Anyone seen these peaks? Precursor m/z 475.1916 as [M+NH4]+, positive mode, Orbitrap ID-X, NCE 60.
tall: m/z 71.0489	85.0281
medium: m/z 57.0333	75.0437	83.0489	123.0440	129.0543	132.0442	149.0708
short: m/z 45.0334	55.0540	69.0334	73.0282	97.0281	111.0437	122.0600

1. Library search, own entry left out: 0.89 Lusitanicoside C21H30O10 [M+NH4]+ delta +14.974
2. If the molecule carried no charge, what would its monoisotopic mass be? 457.1584
3. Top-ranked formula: C20H27NO11
4. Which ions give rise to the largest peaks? 85.0281 C4H5O2+; 71.0489 C4H7O+; 57.0333 C3H5O+
5. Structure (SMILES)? CC1OC(OC2C(OC(C#N)c3ccc(O)cc3)OC(CO)C(O)C2O)C(O)C(O)C1O
